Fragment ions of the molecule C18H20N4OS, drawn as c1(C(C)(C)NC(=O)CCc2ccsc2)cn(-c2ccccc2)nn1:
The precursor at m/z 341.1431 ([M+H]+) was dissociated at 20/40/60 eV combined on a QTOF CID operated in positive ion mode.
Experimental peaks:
m/z 77.0391 [33] "C6H5+", 104.0500 [58], 115.0548 [6], 117.0579 [4], 143.0734 [42], 157.0889 [6], 158.0969 [100], 186.1030 [13] "C11H12N3+".
CCS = 180.2
